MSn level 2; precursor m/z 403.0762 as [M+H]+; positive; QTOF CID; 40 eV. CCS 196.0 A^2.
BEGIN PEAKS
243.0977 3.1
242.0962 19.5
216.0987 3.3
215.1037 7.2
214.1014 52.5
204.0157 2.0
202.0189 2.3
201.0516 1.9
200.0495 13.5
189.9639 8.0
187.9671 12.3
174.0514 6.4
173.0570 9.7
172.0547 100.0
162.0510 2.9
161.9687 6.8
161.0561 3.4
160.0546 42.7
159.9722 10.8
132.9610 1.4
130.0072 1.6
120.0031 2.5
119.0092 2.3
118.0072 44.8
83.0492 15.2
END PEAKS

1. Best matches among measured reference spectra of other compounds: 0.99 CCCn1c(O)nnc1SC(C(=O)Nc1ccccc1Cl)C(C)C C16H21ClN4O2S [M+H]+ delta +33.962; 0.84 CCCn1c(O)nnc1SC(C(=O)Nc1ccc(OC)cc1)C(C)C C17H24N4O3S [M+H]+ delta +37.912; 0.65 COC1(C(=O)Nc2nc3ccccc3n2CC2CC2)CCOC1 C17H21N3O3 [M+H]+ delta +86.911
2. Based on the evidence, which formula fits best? C16H20Cl2N4O2S
3. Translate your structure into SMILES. C(=O)(Nc1cc(Cl)ccc1Cl)C(Sc1nnc(O)n1CCC)C(C)C
